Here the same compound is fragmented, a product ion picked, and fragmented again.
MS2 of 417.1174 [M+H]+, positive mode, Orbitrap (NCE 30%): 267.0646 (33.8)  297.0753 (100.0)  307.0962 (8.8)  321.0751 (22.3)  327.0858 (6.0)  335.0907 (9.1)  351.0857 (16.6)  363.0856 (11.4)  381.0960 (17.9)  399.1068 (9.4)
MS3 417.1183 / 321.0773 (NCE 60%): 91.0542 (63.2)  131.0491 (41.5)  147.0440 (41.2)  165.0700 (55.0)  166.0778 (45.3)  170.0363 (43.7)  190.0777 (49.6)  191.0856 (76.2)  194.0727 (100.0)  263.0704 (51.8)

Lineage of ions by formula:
C21H21O9+, minus C2H8O4 gives C19H13O5+
State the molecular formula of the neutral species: C21H20O9. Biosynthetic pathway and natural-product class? Shikimates and Phenylpropanoids > Isoflavonoids. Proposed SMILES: O=c1c(-c2ccc(O)cc2)coc2c(C3OC(CO)C(O)C(O)C3O)c(O)ccc12. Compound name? Puerarin. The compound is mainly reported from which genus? Pueraria.
